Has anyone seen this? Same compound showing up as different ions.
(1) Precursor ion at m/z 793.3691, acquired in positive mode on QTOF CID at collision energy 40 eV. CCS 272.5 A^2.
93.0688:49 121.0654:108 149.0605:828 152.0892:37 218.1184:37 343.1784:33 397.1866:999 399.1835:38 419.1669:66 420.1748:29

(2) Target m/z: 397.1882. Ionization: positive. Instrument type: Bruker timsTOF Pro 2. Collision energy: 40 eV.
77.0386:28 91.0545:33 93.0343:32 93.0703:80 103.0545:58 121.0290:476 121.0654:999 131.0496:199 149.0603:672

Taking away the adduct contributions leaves 396.1809 from 793.3691 as [2M+H]+; 396.1809 from 397.1882 as [M+H]+.
{"formula": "C21H24N4O4", "fragments": "from the [M+H]+ precursor, 149.0603 C9H9O2+, 131.0496 C9H7O+, 121.0654 C8H9O+, 121.0290 C7H5O2+, 93.0703 C7H9+", "name": "5-[1-(2-ethoxybenzoyl)pyrrolidin-2-yl]-3-(2-propyl-1,3-oxazol-4-yl)-1,2,4-oxadiazole", "smiles": "CCCc1nc(-c2noc(C3CCCN3C(=O)c3ccccc3OCC)n2)co1"}
